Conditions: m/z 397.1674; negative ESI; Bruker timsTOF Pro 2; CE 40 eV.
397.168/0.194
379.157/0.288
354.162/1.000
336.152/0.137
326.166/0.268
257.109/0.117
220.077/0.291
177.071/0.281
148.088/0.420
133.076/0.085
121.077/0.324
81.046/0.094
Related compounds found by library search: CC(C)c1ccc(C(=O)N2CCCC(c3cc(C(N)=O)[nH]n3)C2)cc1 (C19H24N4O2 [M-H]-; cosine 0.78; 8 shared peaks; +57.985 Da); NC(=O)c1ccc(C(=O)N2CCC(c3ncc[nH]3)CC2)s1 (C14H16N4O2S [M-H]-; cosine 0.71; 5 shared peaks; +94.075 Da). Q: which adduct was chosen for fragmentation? [M-H]-. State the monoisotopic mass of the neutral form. 398.1743. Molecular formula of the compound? C24H22N4O2. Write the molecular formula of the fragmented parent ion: C24H21N4O2-. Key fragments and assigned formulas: 354.162 C23H20N3O-, 148.088 C8H10N3-, 121.077 C7H9N2-. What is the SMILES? NC(=O)c1cc(C2CCCN(C(=O)c3ccc(C#Cc4ccccc4)cc3)C2)n[nH]1.
